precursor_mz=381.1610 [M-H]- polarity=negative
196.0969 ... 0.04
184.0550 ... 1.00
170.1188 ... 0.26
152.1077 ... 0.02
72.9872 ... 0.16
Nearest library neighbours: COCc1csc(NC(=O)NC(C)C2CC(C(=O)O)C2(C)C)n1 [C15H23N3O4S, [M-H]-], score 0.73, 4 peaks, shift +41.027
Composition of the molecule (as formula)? C17H26N4O4S
Structure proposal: N(C(=O)NC(C)C1CC(C(=O)O)C1(C)C)c1nnc(C2CCOCC2)s1
MS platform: Bruker timsTOF Pro 2
Energy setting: 40 eV
CCS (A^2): 201.6
